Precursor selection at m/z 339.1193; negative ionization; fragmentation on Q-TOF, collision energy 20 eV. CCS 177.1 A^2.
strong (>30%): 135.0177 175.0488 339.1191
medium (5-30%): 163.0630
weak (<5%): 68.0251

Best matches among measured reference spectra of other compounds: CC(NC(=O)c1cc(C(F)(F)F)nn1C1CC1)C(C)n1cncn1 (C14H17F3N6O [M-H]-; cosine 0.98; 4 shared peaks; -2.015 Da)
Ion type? [M-H]-
Possible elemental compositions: C15H20N2O7 (-1.4 ppm), C14H15F3N6O (+1.9 ppm), C10H17N10O2P (-2.3 ppm); 68 CHNOPSFCl formulas within 10 ppm
Empirical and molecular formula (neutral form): C14H15F3N6O
Determine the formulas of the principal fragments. 175.0488 C7H6F3N2-, 163.0630 C7H7N4O-, 135.0177 C4H2F3N2-
Inferred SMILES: n1(C2(CNC(=O)c3cc(C(F)(F)F)nn3C3CC3)CC2)cncn1
Substance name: 1-cyclopropyl-N-{[1-(1H-1,2,4-triazol-1-yl)cyclopropyl]methyl}-3-(trifluoromethyl)-1H-pyrazole-5-carboxamide
